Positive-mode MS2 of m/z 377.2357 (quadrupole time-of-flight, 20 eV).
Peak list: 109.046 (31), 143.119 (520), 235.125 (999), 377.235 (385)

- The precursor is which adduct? [M+H]+
- How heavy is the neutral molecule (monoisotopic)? 376.2275
- Formula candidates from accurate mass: C18H34FN2O3P (-1.8 ppm), C20H29FN4O2 (+2.6 ppm), C20H34F2O2S (+9.7 ppm); 38 CHNOPSFCl formulas within 10 ppm
- Best-fit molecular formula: C20H29FN4O2
- What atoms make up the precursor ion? C20H30FN4O2+
- Any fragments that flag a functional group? 109.046 = fluorobenzyl
- Substructures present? amide; tertiary amine; urea; benzene ring; piperidine; aryl fluoride
- Compound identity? 3-acetamido-N-{1-[(4-fluorophenyl)methyl]piperidin-4-yl}piperidine-1-carboxamide
- What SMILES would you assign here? CC(=O)NC1CCCN(C(=O)NC2CCN(Cc3ccc(F)cc3)CC2)C1
